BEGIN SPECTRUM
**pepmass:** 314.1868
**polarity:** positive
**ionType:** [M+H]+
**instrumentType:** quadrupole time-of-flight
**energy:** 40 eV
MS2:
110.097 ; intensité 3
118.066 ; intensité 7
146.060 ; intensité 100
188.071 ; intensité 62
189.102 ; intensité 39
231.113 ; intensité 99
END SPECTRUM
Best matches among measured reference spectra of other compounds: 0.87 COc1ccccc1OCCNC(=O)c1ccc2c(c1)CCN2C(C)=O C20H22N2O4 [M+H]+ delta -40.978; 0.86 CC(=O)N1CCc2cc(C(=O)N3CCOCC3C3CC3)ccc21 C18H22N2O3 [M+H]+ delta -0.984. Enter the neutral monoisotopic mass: 313.1790. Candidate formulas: C18H23N3O2 (+1.6 ppm), C17H28ClNO2 (-4.3 ppm), C14H29ClFNO3 (-7.9 ppm), C12H28ClN3O4 (+8.6 ppm); 26 CHNOPSFCl formulas within 10 ppm. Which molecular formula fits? C18H23N3O2. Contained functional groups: amide, tertiary amine, benzene ring. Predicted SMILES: CC(=O)N1CCc2cc(C(=O)NCCN3CC=CCC3)ccc21.
